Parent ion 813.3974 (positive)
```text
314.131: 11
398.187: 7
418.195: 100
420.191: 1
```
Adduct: [2M+Na]+. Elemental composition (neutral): C20H30FN3O2S. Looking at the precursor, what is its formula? C40H60F2N6NaO4S2+. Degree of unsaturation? 7. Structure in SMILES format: CCc1nc(CC(=O)N2CCC(NC(=O)C3(CF)CCC3)C(C)(C)C2)cs1. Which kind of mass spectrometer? Bruker timsTOF Pro 2. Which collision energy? 60 eV. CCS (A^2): 289.2.
